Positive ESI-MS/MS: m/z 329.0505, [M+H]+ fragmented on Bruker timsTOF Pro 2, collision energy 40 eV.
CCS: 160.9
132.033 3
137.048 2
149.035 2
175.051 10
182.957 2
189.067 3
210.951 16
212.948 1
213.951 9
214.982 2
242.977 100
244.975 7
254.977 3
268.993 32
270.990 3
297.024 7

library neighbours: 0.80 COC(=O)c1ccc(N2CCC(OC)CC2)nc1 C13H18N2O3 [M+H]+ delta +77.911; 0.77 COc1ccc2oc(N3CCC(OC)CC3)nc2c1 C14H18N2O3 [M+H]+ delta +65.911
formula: C13H17BrN2O3
precursor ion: C13H18BrN2O3+
smiles: COC(=O)c1ccnc(N2CCC(OC)CC2)c1Br
